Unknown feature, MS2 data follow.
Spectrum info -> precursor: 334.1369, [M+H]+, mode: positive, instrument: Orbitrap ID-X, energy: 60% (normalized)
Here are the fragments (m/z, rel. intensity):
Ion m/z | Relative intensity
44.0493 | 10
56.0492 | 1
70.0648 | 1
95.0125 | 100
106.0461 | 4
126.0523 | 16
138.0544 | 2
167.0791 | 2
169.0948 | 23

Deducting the [M+H]+ adduct from the precursor gives 334.1369 - 1.0073 = 333.1296 Da.
Taking C14H18F3N3O3 from the 26 candidates at 5 ppm (-1.2 ppm error, RDBE 6).
Annotated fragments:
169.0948 C6H12F3N2+, loss of C8H7NO3
126.0523 C4H7F3N+, loss of C10H12N2O3
106.0461 C4H6F2N+, loss of C10H13FN2O3
95.0125 C5H3O2+, loss of C9H16F3N3O
44.0493 C2H6N+, loss of C12H13F3N2O3
Compound: C1CN(CC(F)(F)F)CCN1C(=O)C(C)NC(=O)c1ccoc1; Formula: C14H18F3N3O3
Be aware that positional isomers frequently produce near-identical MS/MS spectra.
